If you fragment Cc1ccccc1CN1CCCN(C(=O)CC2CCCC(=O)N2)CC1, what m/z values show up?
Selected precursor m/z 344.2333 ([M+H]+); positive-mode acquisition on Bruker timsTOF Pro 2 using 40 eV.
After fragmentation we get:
240.1715 = 7 [C12H22N3O2+] | 105.0706 = 100 [C8H9+] | 103.0553 = 4 [C8H7+] | 101.1083 = 2 [C5H13N2+] | 79.0554 = 4 [C6H7+] | 77.0397 = 4 [C6H5+]
Ion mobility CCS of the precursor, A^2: 178.9
